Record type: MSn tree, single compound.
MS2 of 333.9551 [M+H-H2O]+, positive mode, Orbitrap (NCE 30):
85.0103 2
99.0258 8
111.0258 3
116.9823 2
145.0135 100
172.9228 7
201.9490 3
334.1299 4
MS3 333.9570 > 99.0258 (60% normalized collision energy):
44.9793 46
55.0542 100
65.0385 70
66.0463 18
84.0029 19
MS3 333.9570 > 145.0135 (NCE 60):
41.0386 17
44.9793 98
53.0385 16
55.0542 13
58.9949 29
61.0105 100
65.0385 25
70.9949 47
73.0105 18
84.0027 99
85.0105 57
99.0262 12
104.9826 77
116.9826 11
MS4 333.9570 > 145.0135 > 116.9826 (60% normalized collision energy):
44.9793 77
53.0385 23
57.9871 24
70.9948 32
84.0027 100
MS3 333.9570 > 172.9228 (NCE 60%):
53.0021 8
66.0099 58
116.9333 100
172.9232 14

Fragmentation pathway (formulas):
C11H13BrNO2S2+ -(C6H6BrNO2S)-> C5H7S+
C11H13BrNO2S2+ -(C5H4BrNO2)-> C6H9S2+ -(C2H4)-> C4H5S2+
C11H13BrNO2S2+ -(C6H11NS2)-> C5H2BrO2+
Based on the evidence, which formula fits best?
C11H14BrNO3S2
Top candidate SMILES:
O=C(NCC1(O)CSCCSC1)c1ccc(Br)o1
